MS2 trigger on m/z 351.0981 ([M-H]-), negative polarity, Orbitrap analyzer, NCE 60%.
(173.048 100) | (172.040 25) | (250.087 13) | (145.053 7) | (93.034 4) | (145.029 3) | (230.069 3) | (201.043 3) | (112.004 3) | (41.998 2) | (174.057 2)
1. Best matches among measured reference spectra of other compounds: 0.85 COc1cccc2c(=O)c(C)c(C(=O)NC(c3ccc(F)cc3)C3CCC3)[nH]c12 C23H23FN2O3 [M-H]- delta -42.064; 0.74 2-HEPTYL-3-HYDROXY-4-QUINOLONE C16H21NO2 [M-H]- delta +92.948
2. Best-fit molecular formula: C19H16N2O5
3. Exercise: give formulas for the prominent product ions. 250.087 C16H12NO2-, 173.048 C10H7NO2-, 172.040 C10H6NO2-, 145.053 C9H7NO-, 93.034 C6H5O-
4. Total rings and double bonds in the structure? 13
5. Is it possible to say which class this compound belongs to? Organic acids and derivatives > Carboxylic acids and derivatives > Amino acids, peptides, and analogues
6. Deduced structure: Cc1nc(C(=O)NCC(=O)O)c(O)c2ccc(Oc3ccccc3)cc12
7. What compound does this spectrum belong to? Roxadustat
